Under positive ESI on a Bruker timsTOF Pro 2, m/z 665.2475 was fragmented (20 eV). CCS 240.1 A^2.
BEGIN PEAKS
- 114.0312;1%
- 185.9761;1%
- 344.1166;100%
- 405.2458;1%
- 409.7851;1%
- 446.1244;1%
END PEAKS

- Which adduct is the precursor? [2M+Na]+
- Based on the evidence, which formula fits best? C16H17F2N3O2
- Structure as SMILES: c1cc(F)c(F)cc1CNC(=O)C1CCOC1c1nccn1C
